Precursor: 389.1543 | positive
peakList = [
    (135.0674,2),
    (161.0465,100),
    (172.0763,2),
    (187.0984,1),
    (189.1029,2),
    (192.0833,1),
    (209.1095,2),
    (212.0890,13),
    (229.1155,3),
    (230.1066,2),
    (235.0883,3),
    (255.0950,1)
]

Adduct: [M+H]+
Formula: C18H18F2N6O2
Fragments: 212.0890 C11H12F2NO+
Smiles: O=C(Nc1nc2ccccn2n1)NC1CCN(c2ccccc2OC(F)F)C1
Instrument: Bruker timsTOF Pro 2
Collision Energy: 40 eV
Ccs: 189.2
